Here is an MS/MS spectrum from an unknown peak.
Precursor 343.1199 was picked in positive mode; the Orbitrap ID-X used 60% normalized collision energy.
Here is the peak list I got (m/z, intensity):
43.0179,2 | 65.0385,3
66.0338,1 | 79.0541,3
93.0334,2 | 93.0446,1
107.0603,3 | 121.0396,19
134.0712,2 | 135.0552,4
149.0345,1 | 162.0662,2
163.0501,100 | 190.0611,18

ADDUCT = [M+H]+
FORMULA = C17H15FN4O3
SMILES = Cc1ccc(F)c(NC(=O)Cn2cc(-c3nnc(C)o3)ccc2=O)c1
NAME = N-(2-FLUORO-5-METHYLPHENYL)-2-[5-(5-METHYL-1,3,4-OXADIAZOL-2-YL)-2-OXO-1,2-DIHYDROPYRIDIN-1-YL]ACETAMIDE
